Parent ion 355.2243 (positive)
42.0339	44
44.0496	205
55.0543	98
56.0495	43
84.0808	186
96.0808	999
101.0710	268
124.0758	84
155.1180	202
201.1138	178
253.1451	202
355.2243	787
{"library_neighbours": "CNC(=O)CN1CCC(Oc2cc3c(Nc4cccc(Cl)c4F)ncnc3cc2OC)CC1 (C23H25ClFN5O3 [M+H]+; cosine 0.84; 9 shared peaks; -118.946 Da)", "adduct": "[M+H]+", "formula": "C19H26N6O", "smiles": "N(C)C(=O)CN1CCC(Nc2cc(CC)nc(-c3ccncc3)n2)CC1", "instrument": "Orbitrap ID-X", "collision_energy": "merged NCE 20/45/60"}
